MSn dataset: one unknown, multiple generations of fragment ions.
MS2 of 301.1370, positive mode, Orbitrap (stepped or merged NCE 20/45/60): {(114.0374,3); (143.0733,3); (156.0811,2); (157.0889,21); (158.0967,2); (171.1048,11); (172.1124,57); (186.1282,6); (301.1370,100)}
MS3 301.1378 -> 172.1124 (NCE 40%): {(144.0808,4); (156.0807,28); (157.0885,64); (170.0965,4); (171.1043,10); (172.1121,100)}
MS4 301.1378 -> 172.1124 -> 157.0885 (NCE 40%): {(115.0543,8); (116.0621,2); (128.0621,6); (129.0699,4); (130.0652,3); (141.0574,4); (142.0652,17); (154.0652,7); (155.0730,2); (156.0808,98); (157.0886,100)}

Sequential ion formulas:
C17H21N2OS+ -(C5H7NOS)-> C12H14N+ -(CH3)-> C11H11N+
adduct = [M+H]+
formula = C17H20N2OS
smiles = CCc1ccc2nc(C)cc(C(=O)N3CCSCC3)c2c1
name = 6-ETHYL-2-METHYL-4-(THIOMORPHOLINE-4-CARBONYL)QUINOLINE
